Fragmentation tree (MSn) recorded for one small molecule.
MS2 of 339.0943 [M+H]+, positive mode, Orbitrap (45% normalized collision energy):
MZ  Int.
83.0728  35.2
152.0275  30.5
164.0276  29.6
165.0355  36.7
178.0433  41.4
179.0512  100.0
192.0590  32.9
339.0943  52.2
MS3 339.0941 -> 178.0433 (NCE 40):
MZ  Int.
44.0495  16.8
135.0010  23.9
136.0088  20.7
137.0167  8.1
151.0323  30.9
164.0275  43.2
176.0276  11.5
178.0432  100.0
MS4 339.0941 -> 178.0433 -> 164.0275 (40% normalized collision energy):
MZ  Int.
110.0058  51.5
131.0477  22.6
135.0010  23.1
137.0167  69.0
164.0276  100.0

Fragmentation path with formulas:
C14H19N4O2S2+ -(C6H11NO2S)-> C8H8N3S+ -(CH2)-> C7H6N3S+
FORMULA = C14H18N4O2S2
SMILES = O=S(=O)(C1CC1)N1CCCN(c2ncnc3sccc23)CC1
